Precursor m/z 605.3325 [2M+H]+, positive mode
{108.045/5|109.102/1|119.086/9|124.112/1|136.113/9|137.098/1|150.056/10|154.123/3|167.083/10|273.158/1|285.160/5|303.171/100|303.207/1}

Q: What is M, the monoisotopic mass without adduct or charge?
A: 302.1630
Q: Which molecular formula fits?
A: C17H22N2O3
Q: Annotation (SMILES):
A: c1cc(=O)[nH]cc1CCC(=O)NCC12CC1COC21CCC1
Q: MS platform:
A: Bruker timsTOF Pro 2
Q: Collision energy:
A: stepped 20/40/60 eV
Q: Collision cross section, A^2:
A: 232.9
